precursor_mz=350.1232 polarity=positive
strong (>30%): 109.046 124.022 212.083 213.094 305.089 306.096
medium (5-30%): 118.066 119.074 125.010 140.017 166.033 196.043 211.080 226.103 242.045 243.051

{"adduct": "[M+H]+", "neutral_mass": "349.1148", "formula": "C18H20FNO3S", "name": "4-[2-(ethanesulfonyl)phenyl]-2-(3-fluorophenyl)morpholine", "smiles": "CCS(=O)(=O)c1ccccc1N1CCOC(c2cccc(F)c2)C1", "instrument": "Bruker timsTOF Pro 2", "collision_energy": "40 eV", "ccs": "179.2"}
